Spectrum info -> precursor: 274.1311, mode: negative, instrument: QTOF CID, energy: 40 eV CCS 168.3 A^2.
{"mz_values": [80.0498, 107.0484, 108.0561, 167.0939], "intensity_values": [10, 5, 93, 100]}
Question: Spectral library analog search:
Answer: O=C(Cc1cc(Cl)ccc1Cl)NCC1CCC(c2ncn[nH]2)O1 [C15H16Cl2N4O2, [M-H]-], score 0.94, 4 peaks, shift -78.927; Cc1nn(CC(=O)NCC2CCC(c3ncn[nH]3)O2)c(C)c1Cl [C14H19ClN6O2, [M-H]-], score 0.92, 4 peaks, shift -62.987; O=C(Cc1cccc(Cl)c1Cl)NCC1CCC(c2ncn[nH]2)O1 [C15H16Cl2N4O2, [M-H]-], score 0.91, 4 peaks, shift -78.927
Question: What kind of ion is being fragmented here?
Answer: [M-H]-
Question: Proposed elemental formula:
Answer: C13H17N5O2
Question: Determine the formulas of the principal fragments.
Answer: 167.0939 C7H11N4O-; 108.0561 C5H6N3-; 80.0498 C5H6N-
Question: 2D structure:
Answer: Cc1[nH]ccc1C(=O)NCC1CCC(c2ncn[nH]2)O1
Question: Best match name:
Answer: 2-methyl-N-{[(2R,5S)-5-(1H-1,2,4-triazol-5-yl)oxolan-2-yl]methyl}-1H-pyrrole-3-carboxamide
